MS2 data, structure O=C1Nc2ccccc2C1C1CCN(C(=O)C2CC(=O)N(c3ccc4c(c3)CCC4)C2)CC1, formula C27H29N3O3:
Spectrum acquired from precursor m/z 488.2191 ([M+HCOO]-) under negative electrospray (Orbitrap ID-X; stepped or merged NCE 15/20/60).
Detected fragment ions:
98.0242  403, 110.0242  81, 131.0371  400, 132.0449  186, 132.0813  51, 135.0305  193, 158.0605  482, 186.0918  200, 198.0917  51, 215.1183  969, 283.1447  98, 442.2137  999
